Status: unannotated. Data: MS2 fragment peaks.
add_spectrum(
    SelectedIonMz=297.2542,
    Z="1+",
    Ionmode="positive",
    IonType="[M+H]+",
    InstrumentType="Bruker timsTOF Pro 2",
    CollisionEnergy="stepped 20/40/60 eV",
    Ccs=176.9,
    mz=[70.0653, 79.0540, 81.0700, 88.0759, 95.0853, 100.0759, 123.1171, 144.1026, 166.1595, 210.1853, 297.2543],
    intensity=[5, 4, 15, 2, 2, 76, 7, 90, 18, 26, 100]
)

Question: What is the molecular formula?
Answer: C17H32N2O2
Question: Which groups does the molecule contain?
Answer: alcohol; tertiary amine; morpholine
Question: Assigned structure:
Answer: CC1=CCCC(C)C1CN(C)CC(O)CN1CCOCC1
